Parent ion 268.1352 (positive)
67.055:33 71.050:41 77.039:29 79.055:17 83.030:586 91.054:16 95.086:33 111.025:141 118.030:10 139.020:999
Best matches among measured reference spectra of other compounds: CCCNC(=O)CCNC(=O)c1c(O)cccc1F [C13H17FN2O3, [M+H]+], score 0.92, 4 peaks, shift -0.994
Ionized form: [M+H]+
What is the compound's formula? C14H18FNO3
Which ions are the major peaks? 139.020 C7H4FO2+; 111.025 C6H4FO+; 83.030 C5H4F+
Substructures: amide, phenol, benzene ring, aryl fluoride
Canonical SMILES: CC(CC1CCCO1)NC(=O)c1c(O)cccc1F
Instrument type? Bruker timsTOF Pro 2
Collision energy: 60 eV
Collision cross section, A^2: 157.3
